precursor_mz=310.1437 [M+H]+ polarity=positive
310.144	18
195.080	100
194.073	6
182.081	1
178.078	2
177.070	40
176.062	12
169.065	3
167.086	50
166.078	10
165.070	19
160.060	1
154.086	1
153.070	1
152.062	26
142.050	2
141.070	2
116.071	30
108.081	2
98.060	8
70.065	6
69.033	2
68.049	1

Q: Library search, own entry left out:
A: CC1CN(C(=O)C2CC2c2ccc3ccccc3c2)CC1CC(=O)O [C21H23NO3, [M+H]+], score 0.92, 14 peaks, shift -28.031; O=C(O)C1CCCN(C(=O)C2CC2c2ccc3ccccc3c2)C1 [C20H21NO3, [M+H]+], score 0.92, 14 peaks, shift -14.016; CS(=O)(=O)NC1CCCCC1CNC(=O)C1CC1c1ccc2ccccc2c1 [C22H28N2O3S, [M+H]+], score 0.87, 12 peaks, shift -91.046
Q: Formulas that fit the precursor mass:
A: C19H19NO3 (-0.2 ppm), C12H19N7OS (-2.4 ppm), C14H19F4NO2 (+4.0 ppm); 18 CHNOPSFCl formulas within 5 ppm
Q: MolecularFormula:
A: C19H19NO3
Q: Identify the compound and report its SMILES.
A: O=C(O)C1CCN(C(=O)C2CC2c2ccc3ccccc3c2)C1
Q: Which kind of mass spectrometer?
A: Orbitrap ID-X
Q: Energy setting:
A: NCE 20/30/60 merged
